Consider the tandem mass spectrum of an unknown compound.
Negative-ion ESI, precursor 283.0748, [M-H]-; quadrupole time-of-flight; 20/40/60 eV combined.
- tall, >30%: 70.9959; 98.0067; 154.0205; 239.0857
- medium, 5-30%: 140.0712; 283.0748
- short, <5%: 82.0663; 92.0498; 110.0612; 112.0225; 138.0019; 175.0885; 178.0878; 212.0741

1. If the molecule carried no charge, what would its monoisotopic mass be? 284.0831
2. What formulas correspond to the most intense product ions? 239.0857 C11H15N2O2S-, 154.0205 C6H6N2OS-, 98.0067 C4H4NS-
3. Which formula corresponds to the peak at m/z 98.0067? C4H4NS-
4. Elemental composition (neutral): C12H16N2O4S
5. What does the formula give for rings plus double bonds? 6
6. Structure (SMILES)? Cc1ncsc1C(=O)N(CC(=O)O)C1CCOCC1
